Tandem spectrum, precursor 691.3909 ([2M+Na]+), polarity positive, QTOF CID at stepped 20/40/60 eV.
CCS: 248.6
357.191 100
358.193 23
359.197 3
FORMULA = C17H26N4O3
